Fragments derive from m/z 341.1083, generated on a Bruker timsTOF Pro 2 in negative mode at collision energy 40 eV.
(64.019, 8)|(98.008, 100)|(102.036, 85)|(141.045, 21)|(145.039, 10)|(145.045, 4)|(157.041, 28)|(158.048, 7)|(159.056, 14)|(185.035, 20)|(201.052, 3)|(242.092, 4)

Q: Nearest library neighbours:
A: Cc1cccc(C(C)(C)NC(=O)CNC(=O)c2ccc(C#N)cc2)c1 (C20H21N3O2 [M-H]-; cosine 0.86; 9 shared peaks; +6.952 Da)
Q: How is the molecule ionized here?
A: [M-H]-
Q: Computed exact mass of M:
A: 342.1150
Q: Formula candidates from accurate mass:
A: C17H18N4O2S (+1.5 ppm), C16H20ClF5 (-5.2 ppm), C12H21F6O2P (-8.1 ppm); 79 CHNOPSFCl formulas within 10 ppm
Q: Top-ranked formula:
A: C17H18N4O2S
Q: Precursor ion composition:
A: C17H17N4O2S-
Q: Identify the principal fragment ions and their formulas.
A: 185.035 C10H5N2O2-, 159.056 C9H7N2O-, 157.041 C9H5N2O-, 102.036 C7H4N-, 98.008 C4H4NS-
Q: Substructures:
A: amide; nitrile; benzene ring; thiazole
Q: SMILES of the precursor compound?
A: Cc1cnc(C(C)(C)NC(=O)CNC(=O)c2ccc(C#N)cc2)s1
Q: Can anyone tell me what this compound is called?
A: 2-[(4-cyanophenyl)formamido]-N-[2-(5-methyl-1,3-thiazol-2-yl)propan-2-yl]acetamide
